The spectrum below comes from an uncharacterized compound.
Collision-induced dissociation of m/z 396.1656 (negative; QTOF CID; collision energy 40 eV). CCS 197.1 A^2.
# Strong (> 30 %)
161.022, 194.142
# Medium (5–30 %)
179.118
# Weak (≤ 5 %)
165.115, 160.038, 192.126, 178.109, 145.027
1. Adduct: [M-H]-
2. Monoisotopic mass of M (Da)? 397.1726
3. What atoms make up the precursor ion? C18H21F3N5O2-
4. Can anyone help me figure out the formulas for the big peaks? 161.022 C7H4F3O-
5. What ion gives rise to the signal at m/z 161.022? C7H4F3O-
6. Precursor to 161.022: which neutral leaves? C11H17N5O
7. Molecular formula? C18H22F3N5O2
8. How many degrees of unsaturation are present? 9
9. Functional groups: amide, benzene ring, piperidine, trifluoromethyl
10. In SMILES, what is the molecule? CN(C)c1n[nH]c(C2CCN(C(=O)COc3cccc(C(F)(F)F)c3)CC2)n1
11. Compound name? 1-{4-[3-(dimethylamino)-1H-1,2,4-triazol-5-yl]piperidin-1-yl}-2-[3-(trifluoromethyl)phenoxy]ethan-1-one
